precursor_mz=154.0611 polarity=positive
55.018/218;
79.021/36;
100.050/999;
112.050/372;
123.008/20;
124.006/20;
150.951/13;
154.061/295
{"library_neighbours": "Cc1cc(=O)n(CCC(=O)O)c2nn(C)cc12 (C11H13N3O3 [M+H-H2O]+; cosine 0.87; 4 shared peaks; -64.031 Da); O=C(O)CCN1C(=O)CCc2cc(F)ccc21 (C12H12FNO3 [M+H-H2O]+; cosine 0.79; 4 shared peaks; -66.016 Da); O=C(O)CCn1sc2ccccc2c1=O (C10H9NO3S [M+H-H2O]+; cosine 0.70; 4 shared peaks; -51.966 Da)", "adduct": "[M+H-H2O]+", "formula": "C6H9N3O3", "fragments": "112.050 C4H6N3O+; 100.050 C3H6N3O+; 55.018 C3H3O+", "groups": "carboxylic acid", "smiles": "Cn1cnn(CCC(=O)O)c1=O", "instrument": "Orbitrap ID-X", "collision_energy": "NCE 15"}
